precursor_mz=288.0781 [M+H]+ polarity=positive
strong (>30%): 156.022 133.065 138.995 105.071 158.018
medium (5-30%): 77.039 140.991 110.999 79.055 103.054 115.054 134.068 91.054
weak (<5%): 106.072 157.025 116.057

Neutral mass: 287.0713
What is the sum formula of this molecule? C16H14ClNO2
Assign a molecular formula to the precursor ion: C16H15ClNO2+
What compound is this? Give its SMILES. O=C(NC1c2ccccc2CC1O)c1ccccc1Cl
Which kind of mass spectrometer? Bruker timsTOF Pro 2
Which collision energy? stepped 20/40/60 eV
Collision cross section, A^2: 160.9
